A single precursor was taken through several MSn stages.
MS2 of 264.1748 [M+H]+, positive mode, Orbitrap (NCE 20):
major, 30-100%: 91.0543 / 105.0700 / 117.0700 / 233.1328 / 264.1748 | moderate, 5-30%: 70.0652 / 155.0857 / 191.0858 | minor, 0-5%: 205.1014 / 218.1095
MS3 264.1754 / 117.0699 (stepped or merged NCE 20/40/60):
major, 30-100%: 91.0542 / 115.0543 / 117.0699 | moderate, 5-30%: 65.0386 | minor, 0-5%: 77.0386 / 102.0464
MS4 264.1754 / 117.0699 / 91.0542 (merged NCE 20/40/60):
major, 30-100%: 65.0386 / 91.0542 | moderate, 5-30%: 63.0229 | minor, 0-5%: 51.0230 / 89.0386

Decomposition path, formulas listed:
C19H22N+, minus C10H13N gives C9H9+, minus C2H2 gives C7H7+
{"formula": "C19H21N", "name": "nortriptyline", "smiles": "CNCCC=C1c2ccccc2CCc2ccccc21"}
